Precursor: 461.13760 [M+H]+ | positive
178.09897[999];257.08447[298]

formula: C22H24N2O7S
smiles: CCOc1cc(C(CS(C)(=O)=O)N2C(=O)c3cccc(NC(C)=O)c3C2=O)ccc1OC
name: Apremilast
instrument: Orbitrap ID-X
collision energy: NCE 20
